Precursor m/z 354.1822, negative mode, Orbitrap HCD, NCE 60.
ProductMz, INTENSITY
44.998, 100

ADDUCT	[M+HCOO]-
CANDIDATE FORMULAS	C19H23N3O (-0.4 ppm), C9H21F2N9O (+0.9 ppm), C11H25ClFN7 (-1.3 ppm), C16H24FN3O2 (-4.1 ppm); 7 CHNOPSFCl formulas within 5 ppm
FORMULA	C19H23N3O
SMILES	Cn1nccc1-c1ccc(CCNC(=O)C2CC=CCC2)cc1
